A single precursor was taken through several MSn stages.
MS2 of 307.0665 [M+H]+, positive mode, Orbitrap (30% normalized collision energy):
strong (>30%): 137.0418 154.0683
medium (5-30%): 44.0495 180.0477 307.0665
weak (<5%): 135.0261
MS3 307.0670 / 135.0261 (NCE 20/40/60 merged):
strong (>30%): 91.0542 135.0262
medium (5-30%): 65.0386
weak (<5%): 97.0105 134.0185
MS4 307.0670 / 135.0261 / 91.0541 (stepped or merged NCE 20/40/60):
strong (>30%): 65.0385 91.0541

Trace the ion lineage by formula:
C15H16ClN2OS+, minus C7H9ClN2O gives C8H7S+, minus CS gives C7H7+
So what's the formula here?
C15H15ClN2OS
Identify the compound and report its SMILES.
O=C(Nc1cccc(Cl)c1)N1CCC(c2ccsc2)C1
